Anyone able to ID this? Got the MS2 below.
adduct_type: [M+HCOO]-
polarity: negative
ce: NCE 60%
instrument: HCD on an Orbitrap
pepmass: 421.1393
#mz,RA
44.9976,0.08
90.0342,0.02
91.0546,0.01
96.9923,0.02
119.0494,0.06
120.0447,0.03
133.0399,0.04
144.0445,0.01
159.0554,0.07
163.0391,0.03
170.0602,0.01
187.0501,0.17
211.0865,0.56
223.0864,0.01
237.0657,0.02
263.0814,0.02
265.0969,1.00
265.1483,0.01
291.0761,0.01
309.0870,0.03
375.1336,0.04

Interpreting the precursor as [M+HCOO]- gives M = 421.1393 - 44.9982, i.e. 376.1411 Da.
Even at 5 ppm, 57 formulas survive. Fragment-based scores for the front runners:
C16H21N6O3P -0.5 ppm, 97%
C15H17FN8O3 +0.9 ppm, 97%
C22H20N2O4 -3.2 ppm, 98%
Rather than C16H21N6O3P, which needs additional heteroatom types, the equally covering C22H20N2O4 is selected (-3.2 ppm, RDBE 14).
Taking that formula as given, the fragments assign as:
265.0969 C16H13N2O2-, loss of C7H8O4
211.0865 C13H11N2O-, loss of C10H10O5
159.0554 C9H7N2O-, loss of C14H14O5
119.0494 C8H7O-, loss of C15H14N2O5
44.9976 CHO2-, loss of C22H20N2O4
Putative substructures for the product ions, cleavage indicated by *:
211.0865 *Nc1cccc(NC(=O)c2ccccc2)c1
Taken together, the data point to O=C(Nc1cccc(NC(=O)C2C3CC4OC(=O)C2C4C3)c1)c1ccccc1 (C22H20N2O4).
